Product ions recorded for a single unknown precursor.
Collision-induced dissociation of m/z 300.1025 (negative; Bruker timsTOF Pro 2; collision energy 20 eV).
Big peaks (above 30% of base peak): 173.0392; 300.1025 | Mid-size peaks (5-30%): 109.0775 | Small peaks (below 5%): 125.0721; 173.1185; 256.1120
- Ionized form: [M-H]-
- Give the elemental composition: C12H19N3O4S
- Elucidated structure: CC(C)c1nc(S(=O)(=O)N2C(C)CCC2C(=O)O)c[nH]1
- Which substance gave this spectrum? rac-(2R,5R)-5-methyl-1-{[2-(propan-2-yl)-1H-imidazol-4-yl]sulfonyl}pyrrolidine-2-carboxylic acid
